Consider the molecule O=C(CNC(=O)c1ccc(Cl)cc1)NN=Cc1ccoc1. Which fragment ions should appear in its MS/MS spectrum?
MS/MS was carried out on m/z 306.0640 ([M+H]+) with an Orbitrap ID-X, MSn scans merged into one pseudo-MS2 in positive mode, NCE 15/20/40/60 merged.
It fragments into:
43.029,199 [CH3N2+] 53.039,44 56.049,95 66.034,40 [C4H4N+] 67.042,83 [C4H5N+] 74.015,41 [C6H2+] 75.023,224 [C6H3+] 81.033,67 83.060,166 [C4H7N2+] 94.029,99 [C5H4NO+] 111.055,999 [C5H7N2O+] 129.010,106 138.995,911 [C7H4ClO+] 139.006,179 168.021,172 [C8H7ClNO+] 196.016,223 [C9H7ClNO2+]
